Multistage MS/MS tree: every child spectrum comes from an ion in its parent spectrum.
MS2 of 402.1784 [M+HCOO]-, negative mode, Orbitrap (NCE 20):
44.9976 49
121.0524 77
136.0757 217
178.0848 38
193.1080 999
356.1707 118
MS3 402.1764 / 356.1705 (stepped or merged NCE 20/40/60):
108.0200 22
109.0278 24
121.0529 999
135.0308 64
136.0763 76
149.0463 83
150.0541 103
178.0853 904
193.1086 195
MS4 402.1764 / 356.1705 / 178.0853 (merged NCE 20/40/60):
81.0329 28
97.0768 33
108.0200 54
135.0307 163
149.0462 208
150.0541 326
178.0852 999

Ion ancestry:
C19H24N5O5-, minus CH2O2 gives C18H22N5O3-, minus C10H12NO2 gives C8H10N4O-
- What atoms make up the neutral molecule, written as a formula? C18H23N5O3
- SMILES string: COc1ccc(NC(=O)Nc2cnc(OC)nc2N2CCCC2)c(C)c1
